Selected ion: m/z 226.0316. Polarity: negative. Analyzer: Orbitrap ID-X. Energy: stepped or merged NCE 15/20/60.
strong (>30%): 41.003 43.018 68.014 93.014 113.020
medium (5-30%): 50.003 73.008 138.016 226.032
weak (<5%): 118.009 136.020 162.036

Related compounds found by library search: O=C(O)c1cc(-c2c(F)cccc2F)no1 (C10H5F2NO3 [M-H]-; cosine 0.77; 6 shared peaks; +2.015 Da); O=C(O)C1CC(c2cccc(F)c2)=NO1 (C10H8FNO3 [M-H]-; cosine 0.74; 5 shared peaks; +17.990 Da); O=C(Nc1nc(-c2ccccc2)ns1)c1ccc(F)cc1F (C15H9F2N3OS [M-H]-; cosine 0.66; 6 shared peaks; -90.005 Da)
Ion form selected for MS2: [M-H]-
Formulas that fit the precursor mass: C6H6FN7S (-0.3 ppm), C8H9F4NS (-1.4 ppm), C10H7F2NO3 (-2.3 ppm), C7H14ClNO3S (+2.6 ppm), C13H6FNO2 (+2.7 ppm); 9 CHNOPSFCl formulas within 5 ppm
What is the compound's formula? C10H7F2NO3
Assign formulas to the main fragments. 113.020 C6H3F2-; 93.014 C6H2F-; 68.014 C3H2NO-; 43.018 C2H3O-; 41.003 C2HO-
Which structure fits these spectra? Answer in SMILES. Fc1ccc(F)cc1C1=NOC(C(=O)O)C1
